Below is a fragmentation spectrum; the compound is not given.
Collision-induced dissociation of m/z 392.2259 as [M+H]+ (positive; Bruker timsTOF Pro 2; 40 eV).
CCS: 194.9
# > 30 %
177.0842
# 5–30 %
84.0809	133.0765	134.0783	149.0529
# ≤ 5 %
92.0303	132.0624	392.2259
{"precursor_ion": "C20H28F2N5O+", "diagnostic_ions": "84.0809 = tetrahydropyridinium (piperidine type)", "formula": "C20H27F2N5O", "rdbe": "9", "name": "N-[1-(2,2-difluoroethyl)pyrrolidin-3-yl]-4-(2-methyl-1H-1,3-benzodiazol-1-yl)piperidine-1-carboxamide", "smiles": "Cc1nc2ccccc2n1C1CCN(C(=O)NC2CCN(CC(F)F)C2)CC1"}
